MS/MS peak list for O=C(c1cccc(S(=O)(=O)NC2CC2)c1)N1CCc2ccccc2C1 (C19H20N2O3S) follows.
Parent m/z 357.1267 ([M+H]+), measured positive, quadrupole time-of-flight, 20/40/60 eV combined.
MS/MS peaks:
**dominant** 357.127 [C19H21N2O3S+]
**intermediate** 76.031 [C6H4+] 104.026 [C7H4O+] 105.033 [C7H5O+] 115.055 [C9H7+] 117.070 [C9H9+] 160.075 [C10H10NO+] 210.091 [C14H12NO+] 221.084 [C15H11NO+] 224.038 [C10H10NO3S+] 236.107 [C16H14NO+] 237.115 [C16H15NO+]
**minor** 77.039 [C6H5+] 91.055 [C7H7+] 117.058 [C8H7N+] 132.082 [C9H10N+] 142.067 [C10H8N+] 153.000 [C7H5O2S+] 193.089 208.113 [C15H14N+]
